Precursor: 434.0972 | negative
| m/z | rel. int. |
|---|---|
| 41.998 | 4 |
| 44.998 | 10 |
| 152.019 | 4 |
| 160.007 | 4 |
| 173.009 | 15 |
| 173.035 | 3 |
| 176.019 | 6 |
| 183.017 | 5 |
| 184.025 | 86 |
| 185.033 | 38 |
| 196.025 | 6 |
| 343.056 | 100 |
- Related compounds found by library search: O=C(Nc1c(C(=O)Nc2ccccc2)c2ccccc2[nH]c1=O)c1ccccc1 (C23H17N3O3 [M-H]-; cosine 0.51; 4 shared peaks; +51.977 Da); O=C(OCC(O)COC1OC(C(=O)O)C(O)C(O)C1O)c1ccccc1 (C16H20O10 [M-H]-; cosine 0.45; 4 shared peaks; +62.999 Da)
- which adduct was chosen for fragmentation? [M+HCOO]-
- Neutral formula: C19H14F3N3O3
- Elemental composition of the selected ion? C20H15F3N3O5-
- Peak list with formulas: 185.033 C8H4F3N2-, 183.017 C8H2F3N2-, 41.998 CNO-
- Elucidated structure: CN1C(=O)N(c2ccc(C#N)c(C(F)(F)F)c2)C(=O)C1(CO)c1ccccc1
- Instrument: Orbitrap ID-X
- Collision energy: 60% (normalized)
